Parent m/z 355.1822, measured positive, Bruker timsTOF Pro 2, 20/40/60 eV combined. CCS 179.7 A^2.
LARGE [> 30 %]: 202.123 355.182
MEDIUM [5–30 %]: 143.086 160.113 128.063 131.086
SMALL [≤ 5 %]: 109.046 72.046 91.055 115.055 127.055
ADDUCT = [M+H]+
FORMULA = C21H23FN2O2
SMILES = CC(=O)N1CCC(C(=O)NCc2ccccc2F)(c2ccccc2)CC1
NAME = 1-acetyl-N-[(2-fluorophenyl)methyl]-4-phenylpiperidine-4-carboxamide
